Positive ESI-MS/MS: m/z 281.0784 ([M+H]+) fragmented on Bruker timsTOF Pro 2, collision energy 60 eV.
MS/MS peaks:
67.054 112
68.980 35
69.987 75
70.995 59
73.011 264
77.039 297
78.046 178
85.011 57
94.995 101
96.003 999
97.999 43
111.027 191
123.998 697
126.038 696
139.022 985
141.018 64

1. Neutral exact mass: 280.0704
2. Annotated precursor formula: C13H17N2OS2+
3. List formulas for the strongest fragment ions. 139.022 C7H7OS+, 126.038 C6H8NS+, 123.998 C6H4OS+, 111.027 C6H7S+, 96.003 C5H4S+, 94.995 C5H3S+, 85.011 C4H5S+, 68.980 C3HS+
4. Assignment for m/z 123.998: C6H4OS+
5. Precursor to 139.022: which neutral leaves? C6H10N2S
6. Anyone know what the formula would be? C13H16N2OS2
7. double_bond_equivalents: 7
8. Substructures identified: amide; thiophene; thiazole
9. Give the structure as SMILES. CCc1ccc(C(=O)NCCc2nc(C)cs2)s1
